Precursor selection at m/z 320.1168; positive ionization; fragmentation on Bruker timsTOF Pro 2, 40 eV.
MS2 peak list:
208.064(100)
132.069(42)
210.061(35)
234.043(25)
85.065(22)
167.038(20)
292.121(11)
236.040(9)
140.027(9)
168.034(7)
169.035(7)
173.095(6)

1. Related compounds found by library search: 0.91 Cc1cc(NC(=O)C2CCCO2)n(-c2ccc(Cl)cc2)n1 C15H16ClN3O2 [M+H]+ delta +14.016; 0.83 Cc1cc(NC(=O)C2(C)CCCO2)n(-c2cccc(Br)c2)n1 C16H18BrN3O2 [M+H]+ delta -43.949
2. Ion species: [M+H]+
3. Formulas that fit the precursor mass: C16H18ClN3O2 (+2.4 ppm), C9H15ClFN9O (+7.2 ppm), C13H19ClF5N (-9.7 ppm); 54 CHNOPSFCl formulas within 10 ppm
4. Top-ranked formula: C16H18ClN3O2
5. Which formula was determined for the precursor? C16H19ClN3O2+
6. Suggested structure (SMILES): Cc1cc(NC(=O)C2CCCCO2)n(-c2ccc(Cl)cc2)n1
